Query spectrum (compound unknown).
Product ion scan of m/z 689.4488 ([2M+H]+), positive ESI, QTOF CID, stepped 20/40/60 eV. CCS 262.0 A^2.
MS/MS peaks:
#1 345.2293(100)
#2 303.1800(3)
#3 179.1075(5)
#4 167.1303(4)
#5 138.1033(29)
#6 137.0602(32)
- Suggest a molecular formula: C19H28N4O2
- SMILES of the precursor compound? COc1cccc(CNCc2nnc3n2CCCCC3)c1OC(C)C
